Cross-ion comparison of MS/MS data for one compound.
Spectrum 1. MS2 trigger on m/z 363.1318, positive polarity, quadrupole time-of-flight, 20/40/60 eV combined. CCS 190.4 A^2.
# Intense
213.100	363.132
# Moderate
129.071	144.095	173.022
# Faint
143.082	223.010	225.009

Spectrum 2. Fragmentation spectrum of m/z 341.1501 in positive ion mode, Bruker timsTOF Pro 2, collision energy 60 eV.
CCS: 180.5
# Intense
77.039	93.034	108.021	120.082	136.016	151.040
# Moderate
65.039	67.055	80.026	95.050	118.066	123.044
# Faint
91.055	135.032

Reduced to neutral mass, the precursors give 340.1426 from 363.1318 as [M+Na]+; 340.1428 from 341.1501 as [M+H]+.
So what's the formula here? C19H20N2O4
Peak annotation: from the [M+Na]+ precursor, 213.100 C11H14N2NaO+; 173.022 C8H6NaO3+; 129.071 C10H9+
Which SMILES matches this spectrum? COc1cccc(C(=O)NC2CC(C)N(c3ccccc3)C2=O)c1O
